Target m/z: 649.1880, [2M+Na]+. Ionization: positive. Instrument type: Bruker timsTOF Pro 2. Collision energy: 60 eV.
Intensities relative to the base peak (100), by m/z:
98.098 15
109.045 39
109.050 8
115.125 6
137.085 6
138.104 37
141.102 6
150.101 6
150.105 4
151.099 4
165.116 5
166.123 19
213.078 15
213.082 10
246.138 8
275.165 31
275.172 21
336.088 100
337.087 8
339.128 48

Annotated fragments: 336.088 C14H19NNaO5S+, 166.123 C10H16NO+, 165.116 C10H15NO+, 151.099 C9H13NO+, 137.085 C8H11NO+
Which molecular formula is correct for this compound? C14H19NO5S
Putative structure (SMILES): C(NC(=O)c1cc(OC)cc(OC)c1)C1CCS(=O)(=O)C1
